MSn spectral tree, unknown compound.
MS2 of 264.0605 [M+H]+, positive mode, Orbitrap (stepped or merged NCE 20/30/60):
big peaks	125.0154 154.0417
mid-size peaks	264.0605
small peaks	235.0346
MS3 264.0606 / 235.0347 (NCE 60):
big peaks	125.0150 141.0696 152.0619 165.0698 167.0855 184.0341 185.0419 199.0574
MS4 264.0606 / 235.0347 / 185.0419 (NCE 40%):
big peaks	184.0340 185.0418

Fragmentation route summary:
C14H15ClNS+, minus CH3N gives C13H12ClS+, minus CH3Cl gives C12H9S+
FORMULA	C14H14ClNS
SMILES	c1(CN2CCc3sccc3C2)ccccc1Cl
NAME	ticlopidine
